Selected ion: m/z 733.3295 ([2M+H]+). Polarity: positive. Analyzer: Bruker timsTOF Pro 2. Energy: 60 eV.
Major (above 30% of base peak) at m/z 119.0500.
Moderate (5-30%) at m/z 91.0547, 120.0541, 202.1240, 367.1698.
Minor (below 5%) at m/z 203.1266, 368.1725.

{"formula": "C18H26N2O4S", "precursor_ion": "C36H53N4O8S2+", "groups": "amide, sulfonamide, benzene ring, piperidine", "smiles": "c1(C)ccc(C(=O)N2CCC(NS(=O)(=O)CC3CCCO3)CC2)cc1"}
